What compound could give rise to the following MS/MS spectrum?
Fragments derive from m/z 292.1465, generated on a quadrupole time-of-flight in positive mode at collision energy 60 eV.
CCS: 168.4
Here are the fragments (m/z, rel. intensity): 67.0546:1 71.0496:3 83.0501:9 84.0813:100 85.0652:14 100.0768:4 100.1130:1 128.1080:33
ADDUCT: [M+H]+
FORMULA: C15H18FN3O2
SMILES: CN(Cc1nc(-c2ccccc2F)no1)CC1CCCO1
